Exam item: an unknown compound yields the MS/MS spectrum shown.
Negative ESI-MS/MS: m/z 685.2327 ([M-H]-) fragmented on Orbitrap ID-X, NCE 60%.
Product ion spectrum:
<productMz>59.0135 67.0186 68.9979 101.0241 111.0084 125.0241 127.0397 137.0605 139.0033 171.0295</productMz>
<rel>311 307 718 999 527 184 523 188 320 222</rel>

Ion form [M-H]-; neutral M computed as 685.2327 + 1.0073 = 686.2400.
Candidate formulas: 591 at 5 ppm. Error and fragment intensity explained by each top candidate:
C29H32F6N8O5 0.0 ppm, 100%
C33H36F2N4O10 0.0 ppm, 100%
C29H41F3O15 +0.3 ppm, 100%
C31H42O17 -3.2 ppm, 100%
Rather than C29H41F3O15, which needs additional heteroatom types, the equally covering C31H42O17 is selected (-3.2 ppm, RDBE 11).
Here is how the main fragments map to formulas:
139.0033 C6H3O4-, loss of C25H38O13
127.0397 C6H7O3-, loss of C25H34O14
111.0084 C5H3O3-, loss of C26H38O14
101.0241 C4H5O3-, loss of C27H36O14
68.9979 C3HO2-, loss of C28H40O15
Rough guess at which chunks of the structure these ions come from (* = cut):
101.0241 *OC=C(*)C(=O)OC
Our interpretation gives Excelside b (C31H42O17): CC=C1C(OC2OC(COC3OC(CO)C(O)C(O)C3O)C(O)C(O)C2O)OC=C(C(=O)OC)C1CC(=O)OCCc1ccc(O)cc1
Biosynthetic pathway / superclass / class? Terpenoids > Monoterpenoids
